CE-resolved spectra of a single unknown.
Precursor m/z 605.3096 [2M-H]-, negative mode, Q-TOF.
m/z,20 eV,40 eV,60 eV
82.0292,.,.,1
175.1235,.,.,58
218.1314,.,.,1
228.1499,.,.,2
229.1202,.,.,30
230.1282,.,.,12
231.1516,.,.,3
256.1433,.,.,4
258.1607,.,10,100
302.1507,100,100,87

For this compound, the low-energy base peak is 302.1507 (C16H20N3O3-) and the high-energy base peak is 258.1607 (C15H20N3O-).
Which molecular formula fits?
C16H21N3O3
Propose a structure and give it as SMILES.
O=C(NC1(C(=O)O)CC1)c1ccc(N2CCCCCC2)nc1
Name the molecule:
1-[6-(azepan-1-yl)pyridine-3-amido]cyclopropane-1-carboxylic acid
